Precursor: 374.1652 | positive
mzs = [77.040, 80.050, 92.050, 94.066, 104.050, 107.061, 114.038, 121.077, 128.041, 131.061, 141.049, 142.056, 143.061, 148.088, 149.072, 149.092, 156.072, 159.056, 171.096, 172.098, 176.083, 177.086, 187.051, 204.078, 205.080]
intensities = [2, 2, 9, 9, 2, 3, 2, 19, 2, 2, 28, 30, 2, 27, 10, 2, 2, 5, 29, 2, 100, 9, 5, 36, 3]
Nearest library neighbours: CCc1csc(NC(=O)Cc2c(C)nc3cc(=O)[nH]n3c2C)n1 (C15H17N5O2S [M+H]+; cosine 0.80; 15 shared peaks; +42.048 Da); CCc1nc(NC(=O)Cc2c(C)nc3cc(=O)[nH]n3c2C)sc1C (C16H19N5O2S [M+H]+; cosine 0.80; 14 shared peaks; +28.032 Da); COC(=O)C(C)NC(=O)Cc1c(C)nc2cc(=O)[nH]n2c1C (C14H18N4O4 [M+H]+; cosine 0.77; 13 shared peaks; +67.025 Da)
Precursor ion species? [M+H]+
Chemical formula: C18H23N5O2S
Main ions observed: 204.078 C10H10N3O2+; 187.051 C10H7N2O2+; 176.083 C9H10N3O+; 171.096 C8H15N2S+; 159.056 C9H7N2O+; 148.088 C8H10N3+; 142.056 C6H10N2S+; 141.049 C6H9N2S+
m/z 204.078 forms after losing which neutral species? C8H14N2S
Suggested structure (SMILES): CCC(C)c1csc(N(C)C(=O)Cc2c(C)nc3cc(=O)[nH]n3c2C)n1
Instrument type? Bruker timsTOF Pro 2
CE: 60 eV
CCS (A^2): 194.8
